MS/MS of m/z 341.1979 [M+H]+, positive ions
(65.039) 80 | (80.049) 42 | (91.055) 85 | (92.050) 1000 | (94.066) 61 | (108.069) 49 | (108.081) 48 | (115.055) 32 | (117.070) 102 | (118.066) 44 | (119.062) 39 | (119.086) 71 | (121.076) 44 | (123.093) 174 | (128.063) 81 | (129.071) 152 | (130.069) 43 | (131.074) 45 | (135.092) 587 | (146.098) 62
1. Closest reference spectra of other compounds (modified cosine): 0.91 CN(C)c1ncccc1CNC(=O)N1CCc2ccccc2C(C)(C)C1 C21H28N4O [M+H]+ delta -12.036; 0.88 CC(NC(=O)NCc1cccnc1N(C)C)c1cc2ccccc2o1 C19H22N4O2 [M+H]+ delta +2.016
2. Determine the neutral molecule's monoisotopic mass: 340.1899
3. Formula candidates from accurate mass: C16H33FO2S2 (+0.1 ppm), C19H24N4O2 (+2.1 ppm), C24H24N2 (-9.8 ppm); 39 CHNOPSFCl formulas within 10 ppm
4. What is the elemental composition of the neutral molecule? C19H24N4O2
5. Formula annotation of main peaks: 135.092 C8H11N2+; 129.071 C10H9+; 128.063 C10H8+; 123.093 C7H11N2+; 119.086 C9H11+; 117.070 C9H9+; 92.050 C6H6N+; 91.055 C7H7+
6. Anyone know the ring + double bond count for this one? 10
7. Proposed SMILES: CN(C)c1ncccc1CNC(=O)N1CCc2ccccc2C1CO
8. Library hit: N-{[2-(dimethylamino)pyridin-3-yl]methyl}-1-(hydroxymethyl)-1,2,3,4-tetrahydroisoquinoline-2-carboxamide
9. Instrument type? Bruker timsTOF Pro 2
10. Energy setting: 60 eV
11. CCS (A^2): 183.6
